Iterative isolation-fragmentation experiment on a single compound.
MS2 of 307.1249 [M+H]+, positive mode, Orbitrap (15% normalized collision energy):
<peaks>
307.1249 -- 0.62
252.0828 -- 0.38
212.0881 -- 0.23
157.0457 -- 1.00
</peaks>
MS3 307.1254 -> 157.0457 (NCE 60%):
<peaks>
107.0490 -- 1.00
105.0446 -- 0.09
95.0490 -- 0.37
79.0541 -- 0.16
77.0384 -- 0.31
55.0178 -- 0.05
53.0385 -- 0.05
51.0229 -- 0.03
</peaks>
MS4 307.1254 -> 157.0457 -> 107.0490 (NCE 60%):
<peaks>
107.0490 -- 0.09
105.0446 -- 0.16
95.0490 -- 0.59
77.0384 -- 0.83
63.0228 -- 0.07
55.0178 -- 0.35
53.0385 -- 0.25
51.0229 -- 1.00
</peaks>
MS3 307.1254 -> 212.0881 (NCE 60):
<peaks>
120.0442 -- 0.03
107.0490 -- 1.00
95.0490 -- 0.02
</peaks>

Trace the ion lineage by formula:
C16H17F2N2O2+ -(C8H10N2O)-> C8H7F2O+ -(CF2)-> C7H7O+
C16H17F2N2O2+ -(C5H5NO)-> C11H12F2NO+
1. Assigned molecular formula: C16H16F2N2O2
2. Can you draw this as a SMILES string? n1ccc(OC2CN(Cc3ccc(OC(F)F)cc3)C2)cc1
